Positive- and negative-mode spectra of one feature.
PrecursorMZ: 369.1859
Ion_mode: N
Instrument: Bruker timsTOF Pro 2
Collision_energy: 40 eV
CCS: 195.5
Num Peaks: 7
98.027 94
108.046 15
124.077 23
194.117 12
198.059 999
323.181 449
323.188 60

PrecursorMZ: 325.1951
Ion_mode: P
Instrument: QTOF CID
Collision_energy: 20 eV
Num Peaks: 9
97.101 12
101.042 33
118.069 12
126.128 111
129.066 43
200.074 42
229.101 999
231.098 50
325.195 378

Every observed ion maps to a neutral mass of 324.1877 from 369.1859 as [M+HCOO]-; 324.1878 from 325.1951 as [M+H]+.
Formula: C17H28N2O2S
Fragments: from the [M+HCOO]- precursor, 323.181 C17H27N2O2S-, 198.059 C9H12NO2S-
Name: 1-cycloheptyl-5-oxo-N-(thian-4-yl)pyrrolidine-3-carboxamide
Smiles: O=C(NC1CCSCC1)C1CC(=O)N(C2CCCCCC2)C1
